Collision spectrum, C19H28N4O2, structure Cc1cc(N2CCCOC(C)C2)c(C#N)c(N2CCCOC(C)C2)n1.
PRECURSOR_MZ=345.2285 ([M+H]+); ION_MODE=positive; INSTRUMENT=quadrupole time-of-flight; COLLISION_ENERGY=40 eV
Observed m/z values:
(173.0850, 17) | (174.1037, 9) | (185.0852, 5) | (199.1001, 10) | (201.1145, 35) | (202.1257, 9) | (213.1154, 6) | (215.1300, 11) | (229.1458, 18) | (231.1265, 6) | (232.1448, 7) | (259.1561, 100) | (260.1766, 5) | (271.1563, 8) | (273.1719, 8) | (285.1712, 6) | (287.1875, 97) | (301.2031, 31) | (345.2294, 57)
Collision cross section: 185.3
